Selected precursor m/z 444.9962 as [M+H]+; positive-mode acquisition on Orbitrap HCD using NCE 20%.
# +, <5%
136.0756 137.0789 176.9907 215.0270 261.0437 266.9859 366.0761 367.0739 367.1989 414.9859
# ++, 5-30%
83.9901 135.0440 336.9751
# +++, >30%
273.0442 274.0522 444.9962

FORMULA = C18H13BrN4O3S
GROUPS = benzene ring, aryl bromide
SMILES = Brc1ccc(OCc2nnc3sc(C4COc5ccccc5O4)nn23)cc1
